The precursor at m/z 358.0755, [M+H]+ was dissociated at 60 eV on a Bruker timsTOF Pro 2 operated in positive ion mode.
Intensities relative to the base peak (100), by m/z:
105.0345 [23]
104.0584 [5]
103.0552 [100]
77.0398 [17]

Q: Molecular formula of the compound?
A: C18H15NO5S
Q: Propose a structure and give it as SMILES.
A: c1(S(C)(=O)=O)cccc(C(=O)OCc2ncc(-c3ccccc3)o2)c1
Q: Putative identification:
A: (5-phenyl-1,3-oxazol-2-yl)methyl 3-methanesulfonylbenzoate
